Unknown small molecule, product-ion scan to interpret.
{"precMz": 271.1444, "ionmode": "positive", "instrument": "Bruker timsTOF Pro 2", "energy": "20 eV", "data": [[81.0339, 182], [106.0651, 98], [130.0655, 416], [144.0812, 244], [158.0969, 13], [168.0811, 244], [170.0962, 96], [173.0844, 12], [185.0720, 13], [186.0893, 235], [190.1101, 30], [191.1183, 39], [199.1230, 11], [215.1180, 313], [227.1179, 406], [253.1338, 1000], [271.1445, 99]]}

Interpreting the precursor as [M+H]+ gives M = 271.1444 - 1.0073, i.e. 270.1371 Da.
A 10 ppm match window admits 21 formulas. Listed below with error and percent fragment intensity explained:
C7H20FN6O2P +0.7 ppm, 85%
C16H18N2O2 +1.1 ppm, 93%
C9H15FN8O +6.8 ppm, 70%
C16H18N2O2 (+1.1 ppm, RDBE 9) gives the best fit to the product ions.
Fragment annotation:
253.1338 C16H17N2O+, loss of water (H2O)
227.1179 C14H15N2O+, loss of C2H4O
215.1180 C13H15N2O+, loss of C3H4O
144.0812 C10H10N+, loss of C6H9NO2
130.0655 C9H8N+, loss of C7H11NO2
Everything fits C=CCNC(=O)CN(Cc1ccco1)c1ccccc1, a C16H18N2O2 molecule.
Closely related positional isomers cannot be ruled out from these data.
